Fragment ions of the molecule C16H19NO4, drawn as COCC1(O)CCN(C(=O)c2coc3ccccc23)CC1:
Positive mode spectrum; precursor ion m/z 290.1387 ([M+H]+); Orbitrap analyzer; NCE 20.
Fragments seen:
96.0805 7
128.1068 4
145.0282 100
240.1019 28
272.1283 43
290.1391 18
